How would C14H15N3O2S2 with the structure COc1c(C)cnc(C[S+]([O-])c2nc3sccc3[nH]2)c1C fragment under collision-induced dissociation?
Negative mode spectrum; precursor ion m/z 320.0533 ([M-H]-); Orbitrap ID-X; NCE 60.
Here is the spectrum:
> 30 %: 89.0137	121.9934 [C5H2N2S-]	169.9601 [C5H2N2OS2-] | 5–30 %: 57.9750	81.9749	137.9883 | ≤ 5 %: 83.9905	106.0164
